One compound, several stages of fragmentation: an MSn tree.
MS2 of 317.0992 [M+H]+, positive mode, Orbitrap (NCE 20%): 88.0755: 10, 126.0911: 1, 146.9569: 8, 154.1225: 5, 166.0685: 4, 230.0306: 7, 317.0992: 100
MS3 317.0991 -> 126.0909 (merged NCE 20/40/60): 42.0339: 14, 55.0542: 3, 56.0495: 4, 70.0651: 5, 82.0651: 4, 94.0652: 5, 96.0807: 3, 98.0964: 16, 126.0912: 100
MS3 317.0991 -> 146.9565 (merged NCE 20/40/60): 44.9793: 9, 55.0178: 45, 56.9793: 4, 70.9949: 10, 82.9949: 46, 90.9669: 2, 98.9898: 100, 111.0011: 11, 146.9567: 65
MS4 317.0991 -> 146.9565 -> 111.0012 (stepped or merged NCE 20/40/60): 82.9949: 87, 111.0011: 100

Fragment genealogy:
C13H21N2O3S2+ -(C6H9NO2S2)-> C7H12NO+
C13H21N2O3S2+ -(C9H18N2O)-> C4H3O2S2+
1. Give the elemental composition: C13H20N2O3S2
2. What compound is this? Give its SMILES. O=S(=O)(NCC1(N2CCOCC2)CCC1)c1cccs1
